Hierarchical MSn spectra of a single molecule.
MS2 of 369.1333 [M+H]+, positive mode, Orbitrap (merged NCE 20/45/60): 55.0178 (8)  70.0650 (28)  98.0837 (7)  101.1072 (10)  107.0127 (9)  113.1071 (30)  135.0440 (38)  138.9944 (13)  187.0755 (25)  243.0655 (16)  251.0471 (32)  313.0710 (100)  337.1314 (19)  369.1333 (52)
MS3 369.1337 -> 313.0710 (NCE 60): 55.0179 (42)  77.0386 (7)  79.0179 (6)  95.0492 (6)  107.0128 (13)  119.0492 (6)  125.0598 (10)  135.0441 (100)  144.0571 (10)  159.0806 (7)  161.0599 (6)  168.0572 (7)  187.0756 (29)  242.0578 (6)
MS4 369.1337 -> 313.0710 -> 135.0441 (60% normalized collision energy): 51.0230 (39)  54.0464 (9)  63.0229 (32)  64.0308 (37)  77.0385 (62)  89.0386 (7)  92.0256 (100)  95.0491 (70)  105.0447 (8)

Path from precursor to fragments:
C21H21O6+ -(C4H8)-> C17H13O6+
formula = C21H20O6
np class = Shikimates and Phenylpropanoids > Flavonoids
name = Icaritin
smiles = COc1ccc(-c2oc3c(CC=C(C)C)c(O)cc(O)c3c(=O)c2O)cc1
